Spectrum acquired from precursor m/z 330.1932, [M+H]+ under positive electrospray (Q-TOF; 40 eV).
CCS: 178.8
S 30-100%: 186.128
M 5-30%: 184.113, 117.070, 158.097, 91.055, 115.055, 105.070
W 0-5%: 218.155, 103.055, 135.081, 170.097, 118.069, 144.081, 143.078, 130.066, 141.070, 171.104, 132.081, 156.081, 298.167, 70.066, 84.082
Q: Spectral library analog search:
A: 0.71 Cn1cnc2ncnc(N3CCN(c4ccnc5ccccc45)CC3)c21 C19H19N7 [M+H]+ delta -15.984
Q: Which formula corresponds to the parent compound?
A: C17H23N5O2
Q: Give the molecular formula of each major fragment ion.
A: 218.155 C14H20NO+; 186.128 C13H16N+; 184.113 C13H14N+; 158.097 C11H12N+; 117.070 C9H9+; 115.055 C9H7+; 105.070 C8H9+; 91.055 C7H7+
Q: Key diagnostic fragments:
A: 91.055 = benzyl/tropylium
Q: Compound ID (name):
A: 1-[1-(2-methoxy-2-phenylethyl)piperidin-3-yl]-1H-1,2,4-triazole-3-carboxamide
Q: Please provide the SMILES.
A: COC(CN1CCCC(n2cnc(C(N)=O)n2)C1)c1ccccc1
